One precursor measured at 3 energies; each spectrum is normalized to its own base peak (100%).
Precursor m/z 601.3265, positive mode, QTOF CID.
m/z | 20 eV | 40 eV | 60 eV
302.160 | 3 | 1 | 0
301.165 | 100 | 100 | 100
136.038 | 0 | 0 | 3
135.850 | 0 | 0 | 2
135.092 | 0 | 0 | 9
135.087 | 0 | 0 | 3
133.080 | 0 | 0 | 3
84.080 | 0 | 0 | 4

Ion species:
[2M+H]+
Dominant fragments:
301.165 C16H21N4O2+
Neutral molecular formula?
C16H20N4O2
Proposed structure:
Cc1cc(C(=O)N(C)CC2CCc3nccn3C2)cc(O)n1
